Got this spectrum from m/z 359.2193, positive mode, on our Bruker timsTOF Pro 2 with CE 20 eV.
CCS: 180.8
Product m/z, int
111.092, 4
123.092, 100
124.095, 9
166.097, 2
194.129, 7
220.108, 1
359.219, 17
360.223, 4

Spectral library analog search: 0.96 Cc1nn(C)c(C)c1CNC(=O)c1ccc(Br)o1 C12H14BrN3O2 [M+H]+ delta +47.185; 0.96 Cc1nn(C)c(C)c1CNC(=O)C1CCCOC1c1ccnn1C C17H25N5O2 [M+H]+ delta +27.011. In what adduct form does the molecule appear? [M+H]+. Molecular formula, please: C18H26N6O2. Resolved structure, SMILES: Cc1nn(C)c(C)c1CNC(=O)C1CCC(=O)N(C)C1c1ccnn1C.
